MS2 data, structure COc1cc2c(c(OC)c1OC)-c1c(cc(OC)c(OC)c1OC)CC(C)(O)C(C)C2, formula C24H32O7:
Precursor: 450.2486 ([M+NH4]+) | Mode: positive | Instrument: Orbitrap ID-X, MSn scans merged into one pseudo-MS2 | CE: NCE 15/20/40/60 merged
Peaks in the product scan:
strong (>30%): 415.211
medium (5-30%): 384.193 338.152 322.157 323.128 433.222
weak (<5%): 300.100 315.123 331.118 359.149 307.133 313.107 369.170 373.164 400.188 346.141
